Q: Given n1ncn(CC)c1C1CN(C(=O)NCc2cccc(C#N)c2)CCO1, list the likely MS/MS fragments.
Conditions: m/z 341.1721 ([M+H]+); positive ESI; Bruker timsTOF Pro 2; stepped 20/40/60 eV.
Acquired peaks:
341.172; 100 = C17H21N6O2+
209.104; 56 = C9H13N4O2+
183.125; 41 = C8H15N4O+
181.073; 49 = C7H9N4O2+
154.062; 6
140.082; 7 = C6H10N3O+
128.082; 4 = C5H10N3O+
124.087; 3 = C6H10N3+
116.050; 12 = C8H6N+
112.087; 13 = C5H10N3+
112.051; 9 = C4H6N3O+
111.055; 3 = C5H7N2O+
110.072; 7 = C5H8N3+
98.072; 8 = C4H8N3+
86.060; 16 = C4H8NO+
84.056; 10 = C3H6N3+
82.040; 3 = C3H4N3+
72.044; 5 = C3H6NO+
70.040; 3 = C2H4N3+
70.029; 2 = C3H4NO+
